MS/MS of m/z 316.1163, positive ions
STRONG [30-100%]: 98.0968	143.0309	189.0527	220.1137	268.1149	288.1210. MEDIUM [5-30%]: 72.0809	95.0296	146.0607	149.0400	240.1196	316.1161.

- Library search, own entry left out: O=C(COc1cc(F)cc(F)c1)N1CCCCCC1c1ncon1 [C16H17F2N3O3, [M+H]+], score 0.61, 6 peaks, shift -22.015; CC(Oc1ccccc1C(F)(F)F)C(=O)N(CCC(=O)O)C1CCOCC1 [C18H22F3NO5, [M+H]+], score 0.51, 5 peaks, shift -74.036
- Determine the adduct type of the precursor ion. [M+H-NH3]+
- Give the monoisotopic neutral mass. 332.1348
- Based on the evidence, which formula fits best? C15H19F3N2O3
- Label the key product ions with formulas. 288.1210 C14H17F3NO2+; 268.1149 C14H16F2NO2+; 189.0527 C9H8F3O+
- Which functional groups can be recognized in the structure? amide, benzene ring, trifluoromethyl
- Assigned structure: CC(Oc1ccccc1C(F)(F)F)C(=O)NCC(C)(C)C(N)=O
- MS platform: Bruker timsTOF Pro 2
- CE: 20/40/60 eV combined
- CCS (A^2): 163.2
